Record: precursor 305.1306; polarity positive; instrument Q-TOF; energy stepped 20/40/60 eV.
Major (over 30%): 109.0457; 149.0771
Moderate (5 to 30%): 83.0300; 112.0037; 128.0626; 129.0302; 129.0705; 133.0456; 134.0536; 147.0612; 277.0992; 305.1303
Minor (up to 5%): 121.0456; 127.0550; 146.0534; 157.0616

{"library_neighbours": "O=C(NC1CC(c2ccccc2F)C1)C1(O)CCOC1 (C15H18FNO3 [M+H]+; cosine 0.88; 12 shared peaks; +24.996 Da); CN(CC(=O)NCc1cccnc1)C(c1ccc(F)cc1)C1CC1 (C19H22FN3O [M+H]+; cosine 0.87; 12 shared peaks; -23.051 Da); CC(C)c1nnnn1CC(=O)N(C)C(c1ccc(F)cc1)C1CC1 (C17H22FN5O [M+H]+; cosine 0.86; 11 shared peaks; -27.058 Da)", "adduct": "[M+H]+", "neutral_mass": "304.1223", "candidate_formulas": "C18H21ClO2 (+1.0 ppm), C16H17FN2O3 (+3.3 ppm), C14H14F2N6 (-4.9 ppm), C13H18F6O (-9.4 ppm); 45 CHNOPSFCl formulas within 10 ppm", "formula": "C16H17FN2O3", "diagnostic_ions": "109.0457 = fluorobenzyl", "smiles": "CCOc1nc(C(=O)NC2CC(c3cccc(F)c3)C2)co1"}
